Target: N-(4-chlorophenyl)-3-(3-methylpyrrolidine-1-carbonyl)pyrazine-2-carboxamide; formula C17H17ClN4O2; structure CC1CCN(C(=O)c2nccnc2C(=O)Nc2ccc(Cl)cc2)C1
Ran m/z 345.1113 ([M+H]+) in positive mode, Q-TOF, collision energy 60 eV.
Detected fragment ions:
strong (>30%): 162.0303 [C7H4N3O2+] 79.0293 [C4H3N2+]
medium (5-30%): 169.0639 150.0304 [C6H4N3O2+] 132.0197 [C6H2N3O+] 126.0108 [C6H5ClN+] 107.0246 [C5H3N2O+] 106.0406 [C5H4N3+] 104.0244 [C5H2N3+] 69.0703 [C5H9+]
weak (<5%): 218.0924 [C11H12N3O2+] 163.0058 154.0056 [C7H5ClNO+] 146.0716 [C8H8N3+] 142.0522 135.0195 [C6H3N2O2+] 112.0759 [C6H10NO+] 86.0967 [C5H12N+] 84.0811 [C5H10N+]
CCS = 183.1
